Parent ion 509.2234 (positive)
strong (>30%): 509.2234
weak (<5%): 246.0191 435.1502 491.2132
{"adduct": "[M+H]+", "formula": "C24H31ClF2N6O2", "fragments": "435.1502 C20H22ClF2N6O+", "class": "Organoheterocyclic compounds > Benzimidazoles", "groups": "alcohol; aniline nitrogen; benzene ring; piperidine; imidazole; pyrimidine; aryl chloride", "smiles": "CC1CN(c2ncc(Cl)c(Nc3ccc4c(c3)n(CCC(C)(C)O)c(=O)n4C)n2)CC(C)C1(F)F", "instrument": "Orbitrap ID-X", "collision_energy": "20% (normalized)"}
